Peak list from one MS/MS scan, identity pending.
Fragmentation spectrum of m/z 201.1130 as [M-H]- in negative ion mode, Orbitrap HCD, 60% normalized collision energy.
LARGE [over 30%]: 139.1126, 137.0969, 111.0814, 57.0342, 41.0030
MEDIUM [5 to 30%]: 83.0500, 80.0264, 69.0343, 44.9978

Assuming [M-H]-, what neutral mass results? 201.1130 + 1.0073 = 202.1203 Da.
Searching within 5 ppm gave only C10H18O4 (-1.2 ppm, RDBE 2), so the assignment is unambiguous.
So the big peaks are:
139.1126 C9H15O-, loss of CH2O3
137.0969 C9H13O-, loss of CH4O3
111.0814 C7H11O-, loss of C3H6O3
83.0500 C5H7O-, loss of C5H10O3
57.0342 C3H5O-, loss of C7H12O3
44.9978 CHO2-, loss of C9H16O2
41.0030 C2HO-, loss of C8H16O3
The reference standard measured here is sebacic acid, C10H18O4, O=C(O)CCCCCCCCC(=O)O.
Chemical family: Lipids and lipid-like molecules > Fatty Acyls > Fatty acids and conjugates
